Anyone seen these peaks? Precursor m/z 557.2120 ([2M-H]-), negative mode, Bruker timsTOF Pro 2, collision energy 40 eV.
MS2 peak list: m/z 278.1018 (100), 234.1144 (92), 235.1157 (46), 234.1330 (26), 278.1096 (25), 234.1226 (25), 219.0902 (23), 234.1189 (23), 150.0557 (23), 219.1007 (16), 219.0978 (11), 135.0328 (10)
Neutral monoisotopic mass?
279.1107
Formula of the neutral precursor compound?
C14H17NO5
Sum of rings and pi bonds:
7
Any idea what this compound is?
1-{[(3,4-dimethoxyphenyl)methyl]carbamoyl}cyclopropane-1-carboxylic acid
Proposed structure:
COc1ccc(CNC(=O)C2(C(=O)O)CC2)cc1OC
